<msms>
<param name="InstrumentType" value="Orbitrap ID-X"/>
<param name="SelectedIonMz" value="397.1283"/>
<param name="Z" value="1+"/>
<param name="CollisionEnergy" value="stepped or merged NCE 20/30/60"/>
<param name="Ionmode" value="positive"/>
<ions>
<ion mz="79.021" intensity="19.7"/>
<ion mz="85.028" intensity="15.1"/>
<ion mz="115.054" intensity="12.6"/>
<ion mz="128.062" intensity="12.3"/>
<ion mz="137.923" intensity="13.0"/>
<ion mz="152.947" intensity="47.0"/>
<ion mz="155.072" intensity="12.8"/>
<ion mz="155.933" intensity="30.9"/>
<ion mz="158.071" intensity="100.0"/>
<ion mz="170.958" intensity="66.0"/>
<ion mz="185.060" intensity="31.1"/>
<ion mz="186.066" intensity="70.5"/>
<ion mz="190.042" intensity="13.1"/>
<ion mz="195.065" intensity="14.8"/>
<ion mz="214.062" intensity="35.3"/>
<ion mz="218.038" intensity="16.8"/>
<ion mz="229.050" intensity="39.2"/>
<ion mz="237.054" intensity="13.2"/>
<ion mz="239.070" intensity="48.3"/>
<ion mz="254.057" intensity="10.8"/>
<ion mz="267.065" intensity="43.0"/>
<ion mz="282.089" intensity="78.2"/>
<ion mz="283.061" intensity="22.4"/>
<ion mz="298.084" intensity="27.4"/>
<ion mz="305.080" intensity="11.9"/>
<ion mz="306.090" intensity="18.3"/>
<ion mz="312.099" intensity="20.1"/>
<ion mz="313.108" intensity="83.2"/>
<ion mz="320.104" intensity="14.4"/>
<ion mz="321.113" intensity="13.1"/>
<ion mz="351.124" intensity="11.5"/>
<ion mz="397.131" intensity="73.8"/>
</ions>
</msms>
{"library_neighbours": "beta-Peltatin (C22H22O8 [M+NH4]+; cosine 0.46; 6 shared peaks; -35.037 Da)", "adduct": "[M+H-H2O]+", "neutral_mass": "414.1315", "candidate_formulas": "C22H22O8 (+0.3 ppm), C19H22F3N2O3P (-1.0 ppm), C18H21ClF6N2 (+4.4 ppm), C11H24F2N2O12 (+4.5 ppm); 99 CHNOPSFCl formulas within 5 ppm", "formula": "C22H22O8", "fragments": "313.108 C18H17O5+, 298.084 C17H14O5+, 282.089 C17H14O4+, 267.065 C16H11O4+, 239.070 C15H11O3+, 229.050 C13H9O4+, 214.062 C13H10O3+, 185.060 C12H9O2+", "class": "Lignans, neolignans and related compounds > Lignan lactones > Podophyllotoxins", "groups": "lactone; alcohol; methoxy; benzene ring", "name": "podophyllotoxin", "smiles": "COc1cc(C2c3cc4c(cc3C(O)C3COC(=O)C23)OCO4)cc(OC)c1OC", "reported_from": "Sinopodophyllum hexandrum, Podophyllum peltatum, Dysosma pleiantha, Linum flavum and 35 more"}
